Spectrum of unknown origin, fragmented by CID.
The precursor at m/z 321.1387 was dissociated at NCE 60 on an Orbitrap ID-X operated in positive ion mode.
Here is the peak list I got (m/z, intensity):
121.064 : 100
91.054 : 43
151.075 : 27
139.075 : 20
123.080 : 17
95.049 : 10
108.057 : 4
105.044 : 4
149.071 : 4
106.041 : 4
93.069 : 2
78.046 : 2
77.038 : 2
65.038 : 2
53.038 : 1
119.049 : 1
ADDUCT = [M+H]+
FORMULA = C15H20N4O2S
GROUPS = methoxy, tertiary amine, benzene ring, piperazine
SMILES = COc1ccc(OC)c(CN2CCN(c3nncs3)CC2)c1
